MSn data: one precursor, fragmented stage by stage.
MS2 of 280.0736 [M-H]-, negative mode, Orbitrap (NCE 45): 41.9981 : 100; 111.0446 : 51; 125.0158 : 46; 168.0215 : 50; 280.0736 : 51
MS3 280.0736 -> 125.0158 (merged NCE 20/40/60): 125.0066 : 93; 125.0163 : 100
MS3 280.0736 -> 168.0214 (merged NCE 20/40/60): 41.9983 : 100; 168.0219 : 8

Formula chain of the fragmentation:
C14H15ClNO3- -(C7H9NO3)-> C7H6Cl-
C14H15ClNO3- -(C6H8O2)-> C8H7ClNO-
Q: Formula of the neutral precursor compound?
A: C14H16ClNO3
Q: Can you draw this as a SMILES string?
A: c1(C(=O)NC2CCC(C(=O)O)C2)ccc(C)c(Cl)c1
